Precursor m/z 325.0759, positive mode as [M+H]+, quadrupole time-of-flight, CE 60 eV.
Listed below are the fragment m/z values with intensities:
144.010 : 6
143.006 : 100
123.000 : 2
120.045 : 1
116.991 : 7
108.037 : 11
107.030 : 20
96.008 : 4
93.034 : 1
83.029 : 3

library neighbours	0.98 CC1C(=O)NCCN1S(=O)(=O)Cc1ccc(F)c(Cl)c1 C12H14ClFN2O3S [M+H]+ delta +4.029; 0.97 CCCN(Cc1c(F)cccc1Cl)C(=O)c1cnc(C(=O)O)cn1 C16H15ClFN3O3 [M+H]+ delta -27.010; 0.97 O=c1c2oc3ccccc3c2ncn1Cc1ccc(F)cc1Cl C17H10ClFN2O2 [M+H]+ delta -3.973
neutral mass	324.0677
candidate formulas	C9H17F4N2O2PS (+0.5 ppm), C15H14ClFN2O3 (+2.9 ppm), C10H14F2N4O4S (-5.4 ppm), C23H13Cl (-6.0 ppm), C15H17Cl2F3 (+8.3 ppm); 95 CHNOPSFCl formulas within 10 ppm
formula	C15H14ClFN2O3
groups	amide, benzene ring, aryl fluoride, aryl chloride
smiles	O=C(NCc1ccc(F)c(Cl)c1)c1ncoc1C1CCCO1
name	N-[(3-chloro-4-fluorophenyl)methyl]-5-(oxolan-2-yl)-1,3-oxazole-4-carboxamide
